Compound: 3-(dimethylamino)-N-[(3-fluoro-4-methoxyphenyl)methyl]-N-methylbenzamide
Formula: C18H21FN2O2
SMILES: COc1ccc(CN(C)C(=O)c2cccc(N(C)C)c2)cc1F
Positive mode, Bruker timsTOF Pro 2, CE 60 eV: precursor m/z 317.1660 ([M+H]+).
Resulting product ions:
strong (>30%): 139.056 [C8H8FO+] 77.039 [C6H5+]
medium (5-30%): 96.038 [C6H5F+] 105.034 124.033 [C7H5FO+] 109.046 [C7H6F+] 91.055
weak (<5%): 95.030 [C6H4F+] 83.030 [C5H4F+] 120.082
Collision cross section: 178.6
